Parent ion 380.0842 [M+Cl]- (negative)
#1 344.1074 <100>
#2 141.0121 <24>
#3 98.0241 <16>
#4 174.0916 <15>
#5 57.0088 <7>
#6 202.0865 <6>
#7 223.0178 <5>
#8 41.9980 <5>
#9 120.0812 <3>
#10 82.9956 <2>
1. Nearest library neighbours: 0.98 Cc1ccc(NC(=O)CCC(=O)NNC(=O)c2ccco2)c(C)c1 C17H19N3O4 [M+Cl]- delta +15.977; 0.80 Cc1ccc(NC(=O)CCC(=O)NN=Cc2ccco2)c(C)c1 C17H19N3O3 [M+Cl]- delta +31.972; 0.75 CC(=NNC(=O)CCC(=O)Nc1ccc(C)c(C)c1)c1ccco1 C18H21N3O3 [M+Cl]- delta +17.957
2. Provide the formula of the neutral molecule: C17H19N3O3S
3. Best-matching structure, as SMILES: O=C(CCC(=O)NNC(=O)c1cccs1)Nc1ccc(C)c(C)c1
4. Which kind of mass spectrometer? Orbitrap ID-X
5. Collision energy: merged NCE 15/20/60
